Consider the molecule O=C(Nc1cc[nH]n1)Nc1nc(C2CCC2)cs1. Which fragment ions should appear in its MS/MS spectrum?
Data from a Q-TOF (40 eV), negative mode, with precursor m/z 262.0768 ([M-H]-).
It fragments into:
```text
82.040[3] [C3H4N3-];
97.994[2] [C3H2N2S-];
108.020[100] [C4H2N3O-];
125.018[29] [C5H5N2S-];
153.049[8] [C7H9N2S-]
```
